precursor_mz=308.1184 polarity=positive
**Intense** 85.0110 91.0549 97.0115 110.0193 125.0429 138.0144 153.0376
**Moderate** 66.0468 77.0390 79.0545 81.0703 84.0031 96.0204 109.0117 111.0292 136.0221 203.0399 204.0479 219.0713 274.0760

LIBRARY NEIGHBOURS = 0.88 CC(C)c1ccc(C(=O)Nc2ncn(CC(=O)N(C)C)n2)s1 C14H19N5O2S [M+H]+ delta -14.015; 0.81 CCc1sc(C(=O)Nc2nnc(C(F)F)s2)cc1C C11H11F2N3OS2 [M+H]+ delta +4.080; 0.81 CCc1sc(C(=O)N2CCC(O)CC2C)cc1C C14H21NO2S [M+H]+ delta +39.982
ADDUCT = [M+H]+
NEUTRAL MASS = 307.1103
FORMULA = C13H17N5O2S
RDBE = 8
GROUPS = amide; thiophene
SMILES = CNC(=O)Cn1cnc(NC(=O)c2ccc(C(C)C)s2)n1
INSTRUMENT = Bruker timsTOF Pro 2
COLLISION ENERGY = 60 eV
CCS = 176.6
